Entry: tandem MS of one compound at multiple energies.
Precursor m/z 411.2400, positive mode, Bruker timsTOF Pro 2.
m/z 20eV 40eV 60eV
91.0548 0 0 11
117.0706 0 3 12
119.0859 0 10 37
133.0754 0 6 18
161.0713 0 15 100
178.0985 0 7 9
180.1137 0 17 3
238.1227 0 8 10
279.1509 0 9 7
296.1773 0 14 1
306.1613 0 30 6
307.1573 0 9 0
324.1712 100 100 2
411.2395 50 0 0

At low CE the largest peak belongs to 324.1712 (C19H22N3O2+); by high CE, 161.0713 (C9H9N2O+) is largest.
- Which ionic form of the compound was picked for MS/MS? [M+H]+
- Fragment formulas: 324.1712 C19H22N3O2+; 306.1613 C19H20N3O+; 296.1773 C18H22N3O+; 180.1137 C9H14N3O+; 161.0713 C9H9N2O+; 133.0754 C8H9N2+; 119.0859 C9H11+; 117.0706 C9H9+
- Formula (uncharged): C23H30N4O3
- Give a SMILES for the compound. CCc1ccc(CC(=O)NCC2CCn3ncc(C(=O)N4CCOCC4)c3C2)cc1
